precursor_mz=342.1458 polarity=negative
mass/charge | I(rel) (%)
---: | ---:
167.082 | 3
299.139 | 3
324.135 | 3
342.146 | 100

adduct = [M-H]-
neutral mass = 343.1532
candidate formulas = C18H21N3O4 (-0.4 ppm), C10H23ClFN7O3 (-1.2 ppm), C14H25F3NO3P (+1.9 ppm), C11H21N9O2S (-2.4 ppm), C11H18F5N7 (-3.8 ppm); 26 CHNOPSFCl formulas within 5 ppm
formula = C18H21N3O4
smiles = O=C(CN1C(=O)NC2(CCCC2)C1=O)NC1c2ccccc2CC1O
instrument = Orbitrap ID-X
collision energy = NCE 20
